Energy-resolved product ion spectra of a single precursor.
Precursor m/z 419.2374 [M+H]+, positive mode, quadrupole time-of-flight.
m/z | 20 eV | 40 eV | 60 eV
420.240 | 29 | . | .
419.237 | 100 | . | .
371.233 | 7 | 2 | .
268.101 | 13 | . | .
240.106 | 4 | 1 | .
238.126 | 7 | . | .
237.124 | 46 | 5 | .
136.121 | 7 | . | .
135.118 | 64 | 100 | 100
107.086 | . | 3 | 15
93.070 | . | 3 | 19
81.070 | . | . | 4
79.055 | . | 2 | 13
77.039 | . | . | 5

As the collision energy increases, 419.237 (C23H35N2O3S+) gives way to 135.118 (C10H15+) as the dominant ion.
Empirical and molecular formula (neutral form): C23H34N2O3S. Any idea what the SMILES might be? CSCCC(C(=O)NC12CC3CC(CC(C3)C1)C2)N1C(=O)C2CCCCC2C1=O. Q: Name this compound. N-(adamantan-1-yl)-2-(1,3-dioxo-octahydro-1H-isoindol-2-yl)-4-(methylsulfanyl)butanamide.
